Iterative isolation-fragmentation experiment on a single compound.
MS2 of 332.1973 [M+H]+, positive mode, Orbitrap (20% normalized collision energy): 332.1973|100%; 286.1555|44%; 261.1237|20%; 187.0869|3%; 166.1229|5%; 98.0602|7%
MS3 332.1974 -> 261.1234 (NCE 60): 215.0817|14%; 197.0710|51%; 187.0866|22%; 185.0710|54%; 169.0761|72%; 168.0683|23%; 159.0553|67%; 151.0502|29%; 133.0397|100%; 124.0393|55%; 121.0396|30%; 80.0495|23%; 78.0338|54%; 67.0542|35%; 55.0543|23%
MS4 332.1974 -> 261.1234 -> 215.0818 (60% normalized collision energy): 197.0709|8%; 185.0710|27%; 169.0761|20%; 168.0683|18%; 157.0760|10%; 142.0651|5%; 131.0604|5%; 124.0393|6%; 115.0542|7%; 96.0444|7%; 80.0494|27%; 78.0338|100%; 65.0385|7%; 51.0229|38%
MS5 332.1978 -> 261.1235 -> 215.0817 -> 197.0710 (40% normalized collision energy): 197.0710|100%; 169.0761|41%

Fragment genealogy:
C18H26N3O3+ -(C4H9N)-> C14H17N2O3+ -(C2H6O)-> C12H11N2O2+ -(H2O)-> C12H9N2O+
Empirical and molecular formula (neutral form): C18H25N3O3. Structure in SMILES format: CCOC(=O)c1cccnc1N1CCC(C(=O)N2CCCC2)CC1.
